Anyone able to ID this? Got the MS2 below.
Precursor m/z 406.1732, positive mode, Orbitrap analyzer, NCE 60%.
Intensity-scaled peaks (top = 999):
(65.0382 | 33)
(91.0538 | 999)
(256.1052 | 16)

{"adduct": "[M+H]+", "formula": "C21H22F3N3O2", "smiles": "O=C(COCc1ccccc1)N1CCC2CN(c3ccc(C(F)(F)F)cn3)CC21", "name": "2-(benzyloxy)-1-{5-[5-(trifluoromethyl)pyridin-2-yl]-octahydropyrrolo[3,4-b]pyrrol-1-yl}ethan-1-one"}
